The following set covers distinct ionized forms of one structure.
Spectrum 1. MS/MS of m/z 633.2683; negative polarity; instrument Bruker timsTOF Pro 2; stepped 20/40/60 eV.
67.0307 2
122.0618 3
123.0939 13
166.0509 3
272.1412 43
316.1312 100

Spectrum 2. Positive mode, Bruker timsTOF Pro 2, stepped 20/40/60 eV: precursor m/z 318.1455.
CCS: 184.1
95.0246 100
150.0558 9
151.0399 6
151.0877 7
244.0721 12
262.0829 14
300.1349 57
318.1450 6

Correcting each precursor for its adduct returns 317.1378 from 633.2683 as [2M-H]-; 317.1382 from 318.1455 as [M+H]+.
{"formula": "C16H19N3O4", "fragments": "from the [2M-H]- precursor, 316.1312 C16H18N3O4-, 272.1412 C15H18N3O2-, 123.0939 C7H11N2-", "smiles": "COc1cc(NC(=O)c2cnn(C(C)(C)C)c2)ccc1C(=O)O"}
